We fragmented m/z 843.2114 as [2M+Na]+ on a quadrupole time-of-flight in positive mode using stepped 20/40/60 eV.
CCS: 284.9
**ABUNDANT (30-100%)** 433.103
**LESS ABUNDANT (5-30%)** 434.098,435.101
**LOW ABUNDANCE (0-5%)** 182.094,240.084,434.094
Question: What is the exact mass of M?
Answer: 410.1123
Question: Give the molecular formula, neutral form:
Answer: C16H21F3N2O5S
Question: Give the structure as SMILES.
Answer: CC1CN(C(=O)CCNS(=O)(=O)c2ccc(OC(F)(F)F)cc2)CC(C)O1
Question: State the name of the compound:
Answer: N-[3-(2,6-dimethylmorpholin-4-yl)-3-oxopropyl]-4-(trifluoromethoxy)benzene-1-sulfonamide
